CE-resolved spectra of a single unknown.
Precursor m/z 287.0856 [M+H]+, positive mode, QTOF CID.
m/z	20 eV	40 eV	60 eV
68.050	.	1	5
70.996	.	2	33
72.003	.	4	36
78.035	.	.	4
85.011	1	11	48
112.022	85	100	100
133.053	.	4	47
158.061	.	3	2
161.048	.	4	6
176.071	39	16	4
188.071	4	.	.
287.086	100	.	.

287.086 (C15H15N2O2S+) dominates at low energy and 112.022 (C5H6NS+) at high energy.
Q: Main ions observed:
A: 176.071 C10H10NO2+; 133.053 C8H7NO+; 112.022 C5H6NS+
Q: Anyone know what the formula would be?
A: C15H14N2O2S
Q: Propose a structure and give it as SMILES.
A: COc1ccc2c(OCc3ncc(C)s3)ccnc2c1
